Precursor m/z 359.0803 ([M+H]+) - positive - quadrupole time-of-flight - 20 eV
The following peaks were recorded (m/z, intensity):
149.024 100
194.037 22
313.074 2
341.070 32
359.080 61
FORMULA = C18H15ClN2O4
GROUPS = amide; lactam; benzene ring; aryl chloride
NAME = N-[1-(4-chlorophenyl)-2-oxopyrrolidin-3-yl]-1,3-dioxaindane-4-carboxamide
SMILES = O=C(NC1CCN(c2ccc(Cl)cc2)C1=O)c1cccc2c1OCO2
